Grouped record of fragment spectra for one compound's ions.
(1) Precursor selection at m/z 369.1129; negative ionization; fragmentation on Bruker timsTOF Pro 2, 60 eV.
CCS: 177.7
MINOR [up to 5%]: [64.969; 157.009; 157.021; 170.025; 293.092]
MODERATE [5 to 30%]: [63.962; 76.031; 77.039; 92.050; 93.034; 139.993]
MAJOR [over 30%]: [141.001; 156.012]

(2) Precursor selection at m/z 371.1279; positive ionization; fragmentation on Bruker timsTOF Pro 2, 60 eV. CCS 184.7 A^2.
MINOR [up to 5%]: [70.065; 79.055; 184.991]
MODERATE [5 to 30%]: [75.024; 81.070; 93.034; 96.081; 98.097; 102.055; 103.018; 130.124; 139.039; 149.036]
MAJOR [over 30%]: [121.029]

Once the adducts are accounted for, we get 370.1202 from 369.1129 as [M-H]-, 370.1206 from 371.1279 as [M+H]+.
Composition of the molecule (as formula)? C16H22N2O6S. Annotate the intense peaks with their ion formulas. from the [M+H]+ precursor, 130.124 C7H16NO+, 121.029 C7H5O2+, 98.097 C6H12N+, 96.081 C6H10N+, 93.034 C6H5O+. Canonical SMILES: COCC1CCCN(C(=O)CNS(=O)(=O)c2ccc(C(=O)O)cc2)C1.
